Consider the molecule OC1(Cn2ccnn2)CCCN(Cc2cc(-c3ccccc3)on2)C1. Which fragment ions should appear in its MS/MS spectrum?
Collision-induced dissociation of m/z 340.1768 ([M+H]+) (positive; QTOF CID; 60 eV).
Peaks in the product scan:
large (over 30%):
130.0656 [C9H8N+], 126.0919 [C7H12NO+], 105.0341, 103.0547, 98.0606 [C5H8NO+], 96.0813 [C6H10N+], 77.0390 [C6H5+]
medium (5 to 30%):
147.0920 [C9H11N2+], 133.0768 [C8H9N2+], 119.0607 [C7H7N2+], 115.0544, 110.0968 [C7H12N+], 109.0889 [C7H11N+], 108.0810 [C7H10N+], 94.0659 [C6H8N+], 91.0546, 81.0704 [C6H9+], 80.0499 [C5H6N+], 79.0550 [C6H7+], 70.0657 [C4H8N+]
Ion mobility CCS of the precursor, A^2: 183.9
